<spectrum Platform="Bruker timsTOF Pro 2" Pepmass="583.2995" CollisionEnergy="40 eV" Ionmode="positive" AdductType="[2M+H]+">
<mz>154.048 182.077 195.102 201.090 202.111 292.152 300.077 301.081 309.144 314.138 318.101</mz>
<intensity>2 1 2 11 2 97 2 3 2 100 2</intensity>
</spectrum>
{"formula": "C16H21NO4", "smiles": "CC(C)(CC(=O)N1CCOCC1C(=O)O)c1ccccc1"}
